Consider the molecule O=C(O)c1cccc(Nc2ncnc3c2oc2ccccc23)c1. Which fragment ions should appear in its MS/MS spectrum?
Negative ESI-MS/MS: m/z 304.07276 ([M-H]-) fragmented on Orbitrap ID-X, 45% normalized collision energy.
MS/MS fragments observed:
141.04507	26	C9H5N2-
183.04288	102	C10H5N3O-
184.05064	999	C10H6N3O-
232.08725	21	C15H10N3-
260.08191	676	C16H10N3O-
304.07126	75	C17H10N3O3-
